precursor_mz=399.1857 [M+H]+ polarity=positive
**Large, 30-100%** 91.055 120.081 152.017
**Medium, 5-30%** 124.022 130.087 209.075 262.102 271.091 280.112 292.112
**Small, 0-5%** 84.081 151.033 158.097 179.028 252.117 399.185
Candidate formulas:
C13H28ClFN8OS (+1.2 ppm), C21H26N4O2S (+2.0 ppm), C16H32FN2O4PS (-5.1 ppm), C11H21F3N10O3 (+8.5 ppm); 102 CHNOPSFCl formulas within 10 ppm
Formula:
C21H26N4O2S
Note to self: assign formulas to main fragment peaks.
262.102 C13H16N3OS+, 152.017 C7H6NOS+, 124.022 C6H6NS+, 120.081 C8H10N+, 91.055 C7H7+
Functional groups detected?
amide; lactam; tertiary amine; benzene ring; pyrrolidine; thiazole
Any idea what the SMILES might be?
CC1C(=O)NCCCN1C(=O)C1CN(Cc2ccccc2)CC1c1nccs1
MS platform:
Bruker timsTOF Pro 2
CE:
40 eV
Collision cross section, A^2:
193.5
